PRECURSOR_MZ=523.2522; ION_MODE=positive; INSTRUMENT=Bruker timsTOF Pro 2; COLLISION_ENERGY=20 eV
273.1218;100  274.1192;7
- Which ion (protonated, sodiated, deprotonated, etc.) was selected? [2M+Na]+
- Based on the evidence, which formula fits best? C13H18N2O3
- Key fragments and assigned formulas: 273.1218 C13H18N2NaO3+
- double_bond_equivalents: 6
